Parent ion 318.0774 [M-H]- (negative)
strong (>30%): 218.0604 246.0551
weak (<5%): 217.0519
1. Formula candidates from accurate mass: C19H13NO4 (+0.7 ppm), C9H19F2N3O3S2 (+3.4 ppm), C20H14FNS (+4.9 ppm); 31 CHNOPSFCl formulas within 5 ppm
2. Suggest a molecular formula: C19H13NO4
3. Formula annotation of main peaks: 246.0551 C16H8NO2-; 218.0604 C15H8NO-
4. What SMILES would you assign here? c1(C(=O)OCC)c2c3c(cccc3[nH]c1=O)C(=O)c1ccccc1-2
5. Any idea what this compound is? NQDI-1
6. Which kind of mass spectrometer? Orbitrap ID-X
7. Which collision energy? NCE 60%
